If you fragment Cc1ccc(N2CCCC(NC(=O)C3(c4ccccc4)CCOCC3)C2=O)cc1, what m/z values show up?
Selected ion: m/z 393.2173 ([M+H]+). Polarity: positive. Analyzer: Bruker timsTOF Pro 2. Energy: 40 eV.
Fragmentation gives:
160.113; 1.00 "C11H14N+" | 161.099; 0.79 | 131.086; 0.70 "C10H11+" | 143.087; 0.54 "C11H11+" | 91.055; 0.52 "C7H7+" | 205.135; 0.44 "C12H17N2O+" | 187.124; 0.34 "C12H15N2+" | 117.071; 0.33 "C9H9+" | 105.071; 0.33 "C8H9+" | 103.055; 0.13 "C8H7+" | 128.063; 0.09 "C10H8+" | 133.066; 0.09 "C9H9O+" | 133.102; 0.06 "C10H13+" | 215.118; 0.06 "C13H15N2O+" | 83.050; 0.05 "C5H7O+" | 115.055; 0.04 "C9H7+" | 188.108; 0.04 "C12H14NO+" | 70.066; 0.03 "C4H8N+" | 120.082; 0.02 "C8H10N+"
